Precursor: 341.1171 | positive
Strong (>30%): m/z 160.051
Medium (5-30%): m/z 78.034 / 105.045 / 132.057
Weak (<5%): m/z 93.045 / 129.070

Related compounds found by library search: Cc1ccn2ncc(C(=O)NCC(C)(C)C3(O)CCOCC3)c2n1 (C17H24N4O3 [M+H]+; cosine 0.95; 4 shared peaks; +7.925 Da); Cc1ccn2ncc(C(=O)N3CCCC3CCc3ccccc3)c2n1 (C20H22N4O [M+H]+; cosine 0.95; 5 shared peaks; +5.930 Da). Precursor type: [M+H]+. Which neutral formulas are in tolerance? C18H17ClN4O (+2.2 ppm), C12H18F6O4 (-3.2 ppm), C13H19F3N2O3S (+8.7 ppm), C11H16N8O3S (+9.5 ppm); 83 CHNOPSFCl formulas within 10 ppm. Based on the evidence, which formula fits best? C18H17ClN4O. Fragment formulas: 160.051 C8H6N3O+, 132.057 C7H6N3+, 78.034 C5H4N+. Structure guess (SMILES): Cc1ccn2ncc(C(=O)NC3CC(c4cccc(Cl)c4)C3)c2n1. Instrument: Bruker timsTOF Pro 2. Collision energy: 60 eV. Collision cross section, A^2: 189.0.
